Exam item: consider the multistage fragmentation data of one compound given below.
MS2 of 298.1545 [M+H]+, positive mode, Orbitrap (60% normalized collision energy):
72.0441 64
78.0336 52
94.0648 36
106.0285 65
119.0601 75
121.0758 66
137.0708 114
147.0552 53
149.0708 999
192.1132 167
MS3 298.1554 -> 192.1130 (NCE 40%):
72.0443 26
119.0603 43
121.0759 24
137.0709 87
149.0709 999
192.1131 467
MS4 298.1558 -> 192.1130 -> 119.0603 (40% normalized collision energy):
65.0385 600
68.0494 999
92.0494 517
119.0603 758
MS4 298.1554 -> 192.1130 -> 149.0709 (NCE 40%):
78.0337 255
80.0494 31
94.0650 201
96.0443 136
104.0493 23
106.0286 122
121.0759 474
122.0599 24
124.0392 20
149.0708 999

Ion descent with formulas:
C17H20N3O2+ -(C7H6O)-> C10H14N3O+ -(C3H7NO)-> C7H7N2+
C17H20N3O2+ -(C7H6O)-> C10H14N3O+ -(C2H5N)-> C8H9N2O+
Q: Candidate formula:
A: C17H19N3O2
Q: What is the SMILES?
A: CN(C)C(=O)c1ccc(N2CCOc3ccccc3C2)nc1
